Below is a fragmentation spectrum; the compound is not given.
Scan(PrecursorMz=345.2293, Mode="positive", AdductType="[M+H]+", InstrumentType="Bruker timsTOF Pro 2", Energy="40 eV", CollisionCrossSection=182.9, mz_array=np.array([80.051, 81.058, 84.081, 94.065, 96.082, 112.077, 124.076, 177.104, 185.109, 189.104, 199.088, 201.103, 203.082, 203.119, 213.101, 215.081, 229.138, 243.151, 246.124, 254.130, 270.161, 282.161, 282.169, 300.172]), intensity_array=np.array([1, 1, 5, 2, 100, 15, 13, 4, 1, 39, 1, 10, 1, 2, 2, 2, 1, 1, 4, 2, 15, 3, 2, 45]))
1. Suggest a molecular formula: C19H28N4O2
2. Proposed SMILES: CN(C)C1CCCN(CC(=O)Nc2cccc(N3CCCC3=O)c2)C1
3. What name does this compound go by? 2-[3-(dimethylamino)piperidin-1-yl]-N-[3-(2-oxopyrrolidin-1-yl)phenyl]acetamide
